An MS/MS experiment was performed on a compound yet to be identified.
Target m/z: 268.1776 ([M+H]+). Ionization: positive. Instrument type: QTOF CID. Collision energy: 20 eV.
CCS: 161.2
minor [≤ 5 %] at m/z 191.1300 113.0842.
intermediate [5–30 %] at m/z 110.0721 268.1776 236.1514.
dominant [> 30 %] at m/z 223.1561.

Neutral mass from [M+H]+: 268.1776 - 1.0073 = 267.1703 Da.
There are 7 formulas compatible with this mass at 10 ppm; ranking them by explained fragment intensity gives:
C12H21N5O2 +3.0 ppm, 100%
C9H22FN5O3 -1.3 ppm, 90%
C10H26N3O3P -3.2 ppm, 90%
Selected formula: C12H21N5O2 (error +3.0 ppm, RDBE 5).
Product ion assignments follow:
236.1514 C11H18N5O+, loss of methanol (CH4O)
223.1561 C11H19N4O+, loss of formamide (or NH3 + CO) (CH3NO)
110.0721 C5H8N3+, loss of C7H14N2O2
Putative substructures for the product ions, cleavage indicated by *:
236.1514 *CC1(C(N)=O)CCCN1Cc1cnn(CC)n1
223.1561 *C1(COC)CCCN1Cc1cnn(CC)n1
110.0721 *Cc1cnn(CC)n1
Annotated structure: 1-[(2-ethyl-2H-1,2,3-triazol-4-yl)methyl]-2-(methoxymethyl)pyrrolidine-2-carboxamide (C12H21N5O2), CCn1ncc(CN2CCCC2(COC)C(N)=O)n1
